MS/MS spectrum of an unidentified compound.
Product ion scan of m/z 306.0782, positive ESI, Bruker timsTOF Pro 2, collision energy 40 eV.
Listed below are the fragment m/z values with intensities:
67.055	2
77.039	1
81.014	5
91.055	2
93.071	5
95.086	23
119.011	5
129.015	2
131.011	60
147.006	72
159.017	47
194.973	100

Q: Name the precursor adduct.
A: [M+H]+
Q: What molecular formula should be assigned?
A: C13H14F3NO2S
Q: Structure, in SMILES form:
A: O=S(=O)(c1ccc(F)c(F)c1F)N1CC2(CCCC2)C1
